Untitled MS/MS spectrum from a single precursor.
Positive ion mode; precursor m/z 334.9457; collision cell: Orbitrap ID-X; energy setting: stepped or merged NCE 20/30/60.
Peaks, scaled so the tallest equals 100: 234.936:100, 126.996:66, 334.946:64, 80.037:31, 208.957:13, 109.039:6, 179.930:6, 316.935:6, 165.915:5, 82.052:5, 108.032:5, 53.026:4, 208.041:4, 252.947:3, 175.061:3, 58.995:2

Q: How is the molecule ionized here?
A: [M+H]+
Q: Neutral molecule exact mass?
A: 333.9385
Q: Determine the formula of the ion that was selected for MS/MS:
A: C8H8IN4OS+
Q: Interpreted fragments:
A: 316.935 C8H6IN4S+, 234.936 C5H4IN2O+, 208.957 C4H6IN2+, 126.996 C4H3N2OS+, 109.039 C5H5N2O+, 108.032 C5H4N2O+, 82.052 C4H6N2+, 80.037 C4H4N2+
Q: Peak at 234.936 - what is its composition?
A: C5H4IN2O+
Q: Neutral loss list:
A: H2O (water) to 316.935
Q: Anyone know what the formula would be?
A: C8H7IN4OS
Q: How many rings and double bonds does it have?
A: 7
Q: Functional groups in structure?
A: amide, pyrazole, thiazole
Q: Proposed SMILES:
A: Cn1ncc(I)c1C(=O)Nc1nccs1
